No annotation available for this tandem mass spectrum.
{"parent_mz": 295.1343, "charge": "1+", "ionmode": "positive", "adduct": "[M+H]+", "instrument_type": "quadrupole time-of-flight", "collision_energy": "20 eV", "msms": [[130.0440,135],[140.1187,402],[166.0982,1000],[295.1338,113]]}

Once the [M+H]+ adduct is accounted for, M = 295.1343 - 1.0073 = 294.1270 Da.
Taking C12H18N6OS from the 30 candidates at 10 ppm (+2.5 ppm error, RDBE 7).
Peak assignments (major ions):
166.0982 C8H12N3O+, loss of C4H7N3S
140.1187 C7H14N3+, loss of C5H5N3OS
130.0440 C4H8N3S+, loss of C8H11N3O
Bond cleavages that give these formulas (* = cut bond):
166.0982 *C(=O)Nc1c(C)nn(CC)c1C
140.1187 *Nc1c(C)nn(CC)c1C
130.0440 *Nc1nnc(CC)s1
The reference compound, CCc1nnc(NC(=O)Nc2c(C)nn(CC)c2C)s1, has the formula C12H18N6OS.
